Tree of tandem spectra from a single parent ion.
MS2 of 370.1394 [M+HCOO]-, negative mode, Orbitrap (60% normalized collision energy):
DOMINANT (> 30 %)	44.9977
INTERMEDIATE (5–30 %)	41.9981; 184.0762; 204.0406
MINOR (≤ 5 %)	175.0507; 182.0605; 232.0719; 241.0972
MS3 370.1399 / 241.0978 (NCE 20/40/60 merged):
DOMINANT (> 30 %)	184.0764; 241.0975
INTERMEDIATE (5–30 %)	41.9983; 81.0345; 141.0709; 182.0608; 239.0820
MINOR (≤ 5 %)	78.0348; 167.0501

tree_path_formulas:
C19H20N3O5-, minus C5H7NO3 gives C14H13N2O2-
Neutral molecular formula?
C18H19N3O3
What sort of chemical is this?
Organoheterocyclic compounds > Pyridines and derivatives > Pyridinecarboxylic acids and derivatives
Structure, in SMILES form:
CNC(=O)c1cc(C(=O)NC2CC2)cn(Cc2ccccc2)c1=O
